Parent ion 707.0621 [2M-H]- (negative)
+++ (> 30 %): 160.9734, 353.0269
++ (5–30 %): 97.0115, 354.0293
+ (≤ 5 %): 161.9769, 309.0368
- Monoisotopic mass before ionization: 354.0344
- Deduce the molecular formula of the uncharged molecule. C14H14N2O5S2
- What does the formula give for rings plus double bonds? 9
- Substructure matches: carboxylic acid, amide, aniline nitrogen, sulfonamide, benzene ring, thiophene
- Compound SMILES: CC(=O)Nc1ccc(NS(=O)(=O)c2cc(C)c(C(=O)O)s2)cc1
- Instrument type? Bruker timsTOF Pro 2
- Which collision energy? 20/40/60 eV combined
- CCS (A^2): 243.3
